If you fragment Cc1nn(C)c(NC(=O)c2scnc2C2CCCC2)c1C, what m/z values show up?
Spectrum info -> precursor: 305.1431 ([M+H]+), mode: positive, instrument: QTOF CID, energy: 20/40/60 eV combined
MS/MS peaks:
Ion m/z = 91.055 102.047 118.066 125.043 126.104 127.088 135.027 136.023 152.054 162.038 180.049 305.144
Relative = 178 46 144 41 146 42 170 89 46 356 353 999
assignment = - - - - [C6H12N3+] - [C8H7S+] [C7H6NS+] [C8H10NS+] [C9H8NS+] [C9H10NOS+] [C15H21N4OS+]
